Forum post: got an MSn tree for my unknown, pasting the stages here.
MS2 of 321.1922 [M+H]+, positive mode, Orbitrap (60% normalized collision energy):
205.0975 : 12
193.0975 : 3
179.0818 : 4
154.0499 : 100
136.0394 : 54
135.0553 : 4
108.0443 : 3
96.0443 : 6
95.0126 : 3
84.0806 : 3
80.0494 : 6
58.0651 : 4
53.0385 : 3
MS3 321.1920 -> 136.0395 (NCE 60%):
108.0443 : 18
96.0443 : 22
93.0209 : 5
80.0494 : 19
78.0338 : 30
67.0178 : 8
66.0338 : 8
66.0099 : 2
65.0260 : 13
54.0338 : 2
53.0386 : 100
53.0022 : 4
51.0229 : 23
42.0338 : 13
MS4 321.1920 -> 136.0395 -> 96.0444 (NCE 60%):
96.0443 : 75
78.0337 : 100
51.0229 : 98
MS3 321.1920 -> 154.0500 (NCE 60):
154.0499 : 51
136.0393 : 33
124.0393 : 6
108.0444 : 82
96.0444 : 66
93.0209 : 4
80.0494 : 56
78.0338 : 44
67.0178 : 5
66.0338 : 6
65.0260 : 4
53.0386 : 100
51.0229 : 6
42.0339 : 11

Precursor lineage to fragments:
C16H25N4O3+ -(C9H19N3O)-> C7H6NO2+ -(C2O)-> C5H6NO+
{"formula": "C16H24N4O3", "smiles": "CCNC(=O)CN1CCCN(C(=O)c2cccn(C)c2=O)CC1"}
